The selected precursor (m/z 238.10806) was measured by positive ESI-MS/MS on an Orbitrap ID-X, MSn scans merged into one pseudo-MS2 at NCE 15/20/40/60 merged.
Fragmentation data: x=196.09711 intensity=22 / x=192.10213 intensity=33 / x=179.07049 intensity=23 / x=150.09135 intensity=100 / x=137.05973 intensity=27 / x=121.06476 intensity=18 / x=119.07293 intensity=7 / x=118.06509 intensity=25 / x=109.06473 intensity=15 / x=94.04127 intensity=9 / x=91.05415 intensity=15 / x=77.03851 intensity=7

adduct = [M+H]+
formula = C12H15NO4
precursor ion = C12H16NO4+
class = Carboxylic acids and derivatives / Amino acids, peptides, and analogues
smiles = COc1ccc(CC(NC(C)=O)C(=O)O)cc1
name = 2-acetamido-3-(4-methoxyphenyl)propanoic Acid
